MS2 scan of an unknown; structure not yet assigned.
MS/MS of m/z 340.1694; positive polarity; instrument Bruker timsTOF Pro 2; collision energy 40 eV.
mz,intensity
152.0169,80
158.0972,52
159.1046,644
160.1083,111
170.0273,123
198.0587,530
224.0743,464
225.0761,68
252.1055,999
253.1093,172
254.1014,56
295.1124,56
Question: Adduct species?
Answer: [M+H]+
Question: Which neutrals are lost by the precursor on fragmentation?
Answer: C2H7N (dimethylamine or ethylamine) to 295.1124
Question: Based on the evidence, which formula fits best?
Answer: C16H25N3O3S
Question: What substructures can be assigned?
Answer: aniline nitrogen; urea; benzene ring; piperidine
Question: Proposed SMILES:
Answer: S(=O)(=O)(CC)c1ccc(N2CCC(NC(=O)NCC)CC2)cc1
Question: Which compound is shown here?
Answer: 1-{1-[4-(ethanesulfonyl)phenyl]piperidin-4-yl}-3-ethylurea
